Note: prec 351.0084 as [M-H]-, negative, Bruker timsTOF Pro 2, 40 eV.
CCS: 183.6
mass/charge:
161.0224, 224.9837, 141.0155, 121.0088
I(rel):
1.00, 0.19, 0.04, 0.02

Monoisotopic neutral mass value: 352.0163. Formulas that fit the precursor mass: C8H12Cl2F2N4O5 (+1.1 ppm), C12H11F3N2O3S2 (-1.8 ppm), C20H7F3OS (-3.7 ppm), C11H6F2N8S2 (+9.1 ppm); 150 CHNOPSFCl formulas within 10 ppm. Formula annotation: C12H11F3N2O3S2. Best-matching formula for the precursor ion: C12H10F3N2O3S2-. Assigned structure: Cc1csc(CNS(=O)(=O)c2cc(C(F)(F)F)ccc2O)n1. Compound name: 2-hydroxy-N-[(4-methyl-1,3-thiazol-2-yl)methyl]-5-(trifluoromethyl)benzene-1-sulfonamide.
